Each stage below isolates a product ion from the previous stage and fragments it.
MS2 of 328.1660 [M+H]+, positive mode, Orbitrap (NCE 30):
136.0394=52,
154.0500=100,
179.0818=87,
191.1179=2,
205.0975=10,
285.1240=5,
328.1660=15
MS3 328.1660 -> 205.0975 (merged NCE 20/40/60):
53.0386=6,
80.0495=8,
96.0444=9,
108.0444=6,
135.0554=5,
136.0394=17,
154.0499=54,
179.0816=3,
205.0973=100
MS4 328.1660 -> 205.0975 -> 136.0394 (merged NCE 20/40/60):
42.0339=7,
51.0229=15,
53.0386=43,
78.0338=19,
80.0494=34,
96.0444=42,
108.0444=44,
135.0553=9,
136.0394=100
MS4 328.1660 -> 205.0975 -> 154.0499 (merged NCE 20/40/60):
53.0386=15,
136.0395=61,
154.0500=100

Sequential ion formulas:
C18H22N3O3+ -(C7H9NO)-> C11H13N2O2+ -(C4H7N)-> C7H6NO2+
{"formula": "C18H21N3O3", "smiles": "c1cc(C(=O)N2CCN(c3ccccc3OC)CC2)c(=O)n(C)c1"}
